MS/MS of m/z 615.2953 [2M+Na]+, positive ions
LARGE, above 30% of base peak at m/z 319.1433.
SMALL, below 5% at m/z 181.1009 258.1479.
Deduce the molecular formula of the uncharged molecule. C15H21FN2O3. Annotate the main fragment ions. 319.1433 C15H21FN2NaO3+. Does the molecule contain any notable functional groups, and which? lactam; methoxy; tertiary amine; benzene ring; piperazine; aryl fluoride. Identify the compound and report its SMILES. O(C)C(CN1CCNC(=O)C1c1ccc(F)cc1C)OC. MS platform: Bruker timsTOF Pro 2. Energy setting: 40 eV. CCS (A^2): 240.0.
